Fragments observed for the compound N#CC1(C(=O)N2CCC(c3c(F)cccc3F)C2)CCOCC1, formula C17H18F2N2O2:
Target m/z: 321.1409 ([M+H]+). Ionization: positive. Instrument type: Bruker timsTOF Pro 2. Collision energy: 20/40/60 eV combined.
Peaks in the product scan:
[321.1416,100] (C17H19F2N2O2+)
[303.1304,15] (C17H17F2N2O+)
[210.0726,4] (C11H10F2NO+)
[182.0779,5] (C10H10F2N+)
[167.0672,39] (C10H9F2+)
[147.0610,3]
[139.0358,4] (C8H5F2+)
[138.0554,3] (C7H8NO2+)
[127.0359,87] (C7H5F2+)
[110.0606,5] (C6H8NO+)
[82.0662,2] (C5H8N+)
[80.0504,7]
